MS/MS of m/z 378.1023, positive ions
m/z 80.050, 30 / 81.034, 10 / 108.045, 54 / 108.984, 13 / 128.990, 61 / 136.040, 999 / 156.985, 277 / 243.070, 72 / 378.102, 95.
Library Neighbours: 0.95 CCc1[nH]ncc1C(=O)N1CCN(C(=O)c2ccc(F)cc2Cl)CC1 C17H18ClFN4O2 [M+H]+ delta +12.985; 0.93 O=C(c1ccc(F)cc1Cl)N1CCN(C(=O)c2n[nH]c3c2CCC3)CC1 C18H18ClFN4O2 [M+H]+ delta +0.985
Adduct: [M+H]+
Candidate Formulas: C18H17ClFN3O3 (+2.1 ppm), C13H23ClF2NO5P (-5.4 ppm), C12H17F5N3O3P (+6.0 ppm), C15H17F2NO8 (+7.4 ppm), C17H25Cl2NO2S (-8.7 ppm); 126 CHNOPSFCl formulas within 10 ppm
Formula: C18H17ClFN3O3
Fragments: 243.070 C11H13ClFN2O+, 156.985 C7H3ClFO+, 136.040 C7H6NO2+
Smiles: C1CN(C(=O)c2c[nH]c(=O)cc2C)CCN1C(=O)c1ccc(Cl)cc1F
Instrument: Bruker timsTOF Pro 2
Collision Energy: stepped 20/40/60 eV
Ccs: 188.8
